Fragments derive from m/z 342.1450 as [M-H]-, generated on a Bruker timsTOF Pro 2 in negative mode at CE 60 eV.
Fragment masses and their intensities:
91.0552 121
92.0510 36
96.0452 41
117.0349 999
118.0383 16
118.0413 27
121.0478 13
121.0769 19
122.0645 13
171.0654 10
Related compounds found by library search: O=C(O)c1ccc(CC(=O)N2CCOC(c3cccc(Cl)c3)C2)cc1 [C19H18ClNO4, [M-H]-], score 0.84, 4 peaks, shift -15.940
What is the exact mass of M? 343.1532
Formulas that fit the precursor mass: C19H22FN3S (+1.3 ppm), C18H21N3O4 (-2.7 ppm), C11H23F2N5O3S (+9.6 ppm); 51 CHNOPSFCl formulas within 10 ppm
Which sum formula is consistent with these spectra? C18H21N3O4
Can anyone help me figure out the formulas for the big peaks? 117.0349 C8H5O-, 96.0452 C5H6NO-, 91.0552 C7H7-
In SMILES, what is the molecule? Cn1cc(C2(C)CN(C(=O)Cc3ccc(C(=O)O)cc3)CCO2)cn1
